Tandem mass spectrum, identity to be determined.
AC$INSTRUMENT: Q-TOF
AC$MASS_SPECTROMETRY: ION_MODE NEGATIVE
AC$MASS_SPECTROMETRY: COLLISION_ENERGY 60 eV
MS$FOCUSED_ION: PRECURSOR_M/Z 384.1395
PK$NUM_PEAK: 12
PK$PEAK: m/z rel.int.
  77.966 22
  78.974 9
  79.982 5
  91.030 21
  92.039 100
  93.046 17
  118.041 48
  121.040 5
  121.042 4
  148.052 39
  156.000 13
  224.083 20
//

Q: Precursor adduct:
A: [M-H]-
Q: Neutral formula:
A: C20H23N3O3S
Q: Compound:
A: 6-{1-phenyl-2-azaspiro[3.5]nonane-2-carbonyl}pyridine-3-sulfonamide
Q: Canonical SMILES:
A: NS(=O)(=O)c1ccc(C(=O)N2CC3(CCCCC3)C2c2ccccc2)nc1
